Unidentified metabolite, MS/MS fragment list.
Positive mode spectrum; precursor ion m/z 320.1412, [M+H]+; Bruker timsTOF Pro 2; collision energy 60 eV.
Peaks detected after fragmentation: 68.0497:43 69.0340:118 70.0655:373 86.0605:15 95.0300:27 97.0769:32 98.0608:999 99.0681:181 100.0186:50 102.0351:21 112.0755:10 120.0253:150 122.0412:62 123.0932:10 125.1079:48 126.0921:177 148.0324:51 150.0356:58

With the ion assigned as [M+H]+, the free molecule has mass 320.1412 - 1.0073 = 319.1339.
formula_candidates=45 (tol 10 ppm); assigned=C16H18FN3O3; error=+2.2 ppm; rdbe=9
Can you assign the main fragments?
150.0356 C8H5FNO+, loss of C8H14N2O2
126.0921 C7H12NO+, loss of C9H7FN2O2
122.0412 C7H5FN+, loss of C9H14N2O3
120.0253 C7H3FN+, loss of C9H16N2O3
100.0186 C7H2N+, loss of C9H17FN2O3
99.0681 C5H9NO+, loss of C11H10FN2O2
98.0608 C5H8NO+, loss of C11H11FN2O2
70.0655 C4H8N+, loss of C12H11FN2O3; pyrrolinium (proline/pyrrolidine immonium)
69.0340 C4H5O+, loss of C12H14FN3O2
Substructures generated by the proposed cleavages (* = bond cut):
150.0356 *COc1ccc(C#N)c(F)c1
126.0921 *CCCN1CCCC1=O
122.0412 *c1ccc(C#N)c(F)c1
120.0253 *c1ccc(C#N)c(F)c1
Output: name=2-(4-cyano-3-fluorophenoxy)-N-[3-(2-oxopyrrolidin-1-yl)propyl]acetamide; formula=C16H18FN3O3; smiles=N#Cc1ccc(OCC(=O)NCCCN2CCCC2=O)cc1F
